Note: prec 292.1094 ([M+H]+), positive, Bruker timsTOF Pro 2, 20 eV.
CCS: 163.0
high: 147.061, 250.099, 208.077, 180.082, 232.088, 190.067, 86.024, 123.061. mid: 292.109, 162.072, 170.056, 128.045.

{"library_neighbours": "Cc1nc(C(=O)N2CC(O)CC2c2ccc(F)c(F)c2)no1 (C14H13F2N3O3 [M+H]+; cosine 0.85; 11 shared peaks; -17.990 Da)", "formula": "C14H14FN3O3", "fragments": "250.099 C12H13FN3O2+, 208.077 C11H11FNO2+, 147.061 C10H8F+", "smiles": "Cc1nc(C(=O)N2CC(O)CC2c2cccc(F)c2)no1"}
